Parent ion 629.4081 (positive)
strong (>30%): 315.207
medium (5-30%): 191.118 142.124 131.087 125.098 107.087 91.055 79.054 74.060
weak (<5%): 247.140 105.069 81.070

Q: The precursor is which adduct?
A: [2M+H]+
Q: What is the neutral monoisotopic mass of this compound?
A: 314.1994
Q: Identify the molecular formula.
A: C19H26N2O2
Q: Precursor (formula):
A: C38H53N4O4+
Q: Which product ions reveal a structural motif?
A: 91.055 = benzyl/tropylium
Q: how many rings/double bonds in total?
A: 8
Q: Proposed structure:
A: C1(NC(=O)NCc2ccc3c(c2)CCC3)CCOC(C2CC2)C1
Q: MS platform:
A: Bruker timsTOF Pro 2
Q: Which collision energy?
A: 20/40/60 eV combined
Q: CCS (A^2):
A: 262.5
